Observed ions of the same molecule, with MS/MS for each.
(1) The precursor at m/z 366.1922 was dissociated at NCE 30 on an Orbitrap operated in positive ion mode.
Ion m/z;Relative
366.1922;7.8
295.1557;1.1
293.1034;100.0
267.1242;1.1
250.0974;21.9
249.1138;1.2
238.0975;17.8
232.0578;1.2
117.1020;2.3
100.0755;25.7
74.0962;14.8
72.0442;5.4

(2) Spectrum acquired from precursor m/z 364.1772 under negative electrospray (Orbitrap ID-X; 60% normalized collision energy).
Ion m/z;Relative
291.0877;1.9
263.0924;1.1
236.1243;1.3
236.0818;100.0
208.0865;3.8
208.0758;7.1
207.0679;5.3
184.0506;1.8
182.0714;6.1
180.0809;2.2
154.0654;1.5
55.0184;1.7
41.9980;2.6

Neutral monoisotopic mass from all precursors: 365.1849 from 366.1922 as [M+H]+, 365.1845 from 364.1772 as [M-H]-.
{"formula": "C20H23N5O2", "fragments": "from the [M-H]- precursor, 236.0818 C14H10N3O-, 208.0865 C13H10N3-, 182.0714 C11H8N3-", "smiles": "c1(-c2ccccc2)cc2nc3c(c(=O)n2[nH]1)CN(C(=O)N(CC)CC)CC3", "name": "N,N-diethyl-9-oxo-2-phenyl-1,5,6,9-tetrahydropyrazolo[1,5-a]pyrido[4,3-d]pyrimidine-7(8H)-carboxamide"}
